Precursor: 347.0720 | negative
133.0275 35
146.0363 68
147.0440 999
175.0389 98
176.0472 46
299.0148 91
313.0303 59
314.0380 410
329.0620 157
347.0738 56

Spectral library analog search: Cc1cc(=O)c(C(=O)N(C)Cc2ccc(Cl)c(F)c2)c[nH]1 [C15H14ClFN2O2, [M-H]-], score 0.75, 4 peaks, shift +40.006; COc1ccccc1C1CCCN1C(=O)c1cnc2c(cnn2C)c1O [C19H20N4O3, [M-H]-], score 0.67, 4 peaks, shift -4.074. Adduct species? [M-H]-. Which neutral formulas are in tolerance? C11H11F3N6O4 (-0.3 ppm), C16H14ClFN4O2 (+1.0 ppm), C14H10F2N6O3 (+3.0 ppm), C12H7F3N10 (-4.2 ppm), C14H18FO7P (+5.3 ppm); 111 CHNOPSFCl formulas within 10 ppm. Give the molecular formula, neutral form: C16H14ClFN4O2. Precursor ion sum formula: C16H13ClFN4O2-. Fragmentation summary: 329.0620 C16H11ClFN4O-, 314.0380 C15H8ClFN4O-, 313.0303 C15H7ClFN4O-, 299.0148 C14H5ClFN4O-, 146.0363 C7H4N3O-. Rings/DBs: 11. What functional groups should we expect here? amide; benzene ring; pyridine; pyrazole; aryl fluoride; aryl chloride. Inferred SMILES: O=C(c1cnc2c(cnn2C)c1O)N(C)Cc1ccc(Cl)c(F)c1. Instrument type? Bruker timsTOF Pro 2. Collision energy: 40 eV. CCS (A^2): 180.8.
